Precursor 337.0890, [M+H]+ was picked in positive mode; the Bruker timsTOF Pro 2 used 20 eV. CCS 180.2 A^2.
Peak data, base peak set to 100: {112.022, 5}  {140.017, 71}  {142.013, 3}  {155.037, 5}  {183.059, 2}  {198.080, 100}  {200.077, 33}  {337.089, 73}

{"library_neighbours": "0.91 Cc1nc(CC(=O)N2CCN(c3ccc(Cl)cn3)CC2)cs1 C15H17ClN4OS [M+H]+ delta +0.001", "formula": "C15H17ClN4OS", "fragments": "198.080 C9H13ClN3+, 155.037 C7H8ClN2+, 140.017 C6H6NOS+", "smiles": "Cc1nc(CC(=O)N2CCN(c3ncccc3Cl)CC2)cs1"}
